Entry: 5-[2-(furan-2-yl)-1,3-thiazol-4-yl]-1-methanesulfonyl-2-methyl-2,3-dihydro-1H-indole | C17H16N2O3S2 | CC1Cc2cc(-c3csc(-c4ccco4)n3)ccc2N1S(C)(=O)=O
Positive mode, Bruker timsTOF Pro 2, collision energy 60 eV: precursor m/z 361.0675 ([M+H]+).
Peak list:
-----
267.0589  100 [C15H11N2OS+]
174.0376  98 [C10H8NS+]
130.0656  74 [C9H8N+]
173.0298  68
147.0267  62
239.0639  31 [C14H11N2S+]
206.0839  28
241.0554  23 [C14H11NOS+]
-----
Collision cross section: 186.4
